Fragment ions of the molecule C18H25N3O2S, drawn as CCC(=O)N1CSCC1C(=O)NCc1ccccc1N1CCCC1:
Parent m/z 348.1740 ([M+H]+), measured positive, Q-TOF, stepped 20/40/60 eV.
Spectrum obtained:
strong (>30%): 160.1126 [C11H14N+]
medium (5-30%): 88.0218 [C3H6NS+] 91.0544 [C7H7+] 98.0968 [C6H12N+] 118.0654 [C8H8N+] 148.1125 [C10H14N+] 348.1748 [C18H26N3O2S+]
